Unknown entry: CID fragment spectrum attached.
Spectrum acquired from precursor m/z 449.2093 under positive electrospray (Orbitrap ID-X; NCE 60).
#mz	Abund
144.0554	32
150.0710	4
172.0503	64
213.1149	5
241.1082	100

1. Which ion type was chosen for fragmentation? [M+H]+
2. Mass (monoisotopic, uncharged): 448.2023
3. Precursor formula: C24H26FN6O2+
4. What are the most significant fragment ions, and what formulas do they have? 241.1082 C13H13N4O+, 150.0710 C9H9FN+
5. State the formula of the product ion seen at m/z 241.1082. C13H13N4O+
6. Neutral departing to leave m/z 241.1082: C11H13FN2O
7. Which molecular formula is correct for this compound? C24H25FN6O2
8. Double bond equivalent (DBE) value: 15
9. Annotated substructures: amide; aniline nitrogen; benzene ring; piperazine; aryl fluoride
10. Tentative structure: CC(C)c1nnc2c(=O)n(CC(=O)N3CCN(c4ccc(F)cc4)CC3)c3ccccc3n12
